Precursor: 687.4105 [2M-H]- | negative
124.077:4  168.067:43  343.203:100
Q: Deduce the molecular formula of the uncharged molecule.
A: C20H28N2O3
Q: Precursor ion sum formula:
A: C40H55N4O6-
Q: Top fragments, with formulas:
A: 343.203 C20H27N2O3-, 168.067 C8H10NO3-, 124.077 C7H10NO-
Q: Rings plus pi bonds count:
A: 8
Q: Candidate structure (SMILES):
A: c1cc(CC)ccc1C1CCN(C(=O)NC2CCC(C(=O)O)CC2)C1
Q: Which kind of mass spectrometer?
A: Bruker timsTOF Pro 2
Q: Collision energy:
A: stepped 20/40/60 eV
Q: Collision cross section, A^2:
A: 275.7
